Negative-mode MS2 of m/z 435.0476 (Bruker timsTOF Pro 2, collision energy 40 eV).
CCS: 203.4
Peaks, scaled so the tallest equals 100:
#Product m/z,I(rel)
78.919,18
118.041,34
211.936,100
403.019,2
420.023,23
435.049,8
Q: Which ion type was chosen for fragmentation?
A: [M-H]-
Q: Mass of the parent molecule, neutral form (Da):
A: 436.0535
Q: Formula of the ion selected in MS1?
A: C21H16BrN4O2-
Q: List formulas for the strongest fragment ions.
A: 420.023 C20H13BrN4O2-, 211.936 C7H3BrNO2-, 118.041 C6H4N3-, 78.919 Br-
Q: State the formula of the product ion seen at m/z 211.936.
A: C7H3BrNO2-
Q: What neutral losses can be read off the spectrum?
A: CH3 (a methyl radical) to 420.023
Q: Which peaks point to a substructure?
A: 78.919 = bromide
Q: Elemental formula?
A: C21H17BrN4O2
Q: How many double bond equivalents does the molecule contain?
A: 15
Q: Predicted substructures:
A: amide, methoxy, benzene ring, aryl bromide
Q: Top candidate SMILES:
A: COc1ccc(Br)cc1NC(=O)c1ccc(Cn2nnc3ccccc32)cc1
